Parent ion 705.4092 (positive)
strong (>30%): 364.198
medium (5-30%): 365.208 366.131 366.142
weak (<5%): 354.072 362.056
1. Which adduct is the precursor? [2M+Na]+
2. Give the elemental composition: C20H27N3O2
3. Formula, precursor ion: C40H54N6NaO4+
4. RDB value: 9
5. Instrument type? Bruker timsTOF Pro 2
6. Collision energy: 20 eV
7. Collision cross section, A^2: 255.2
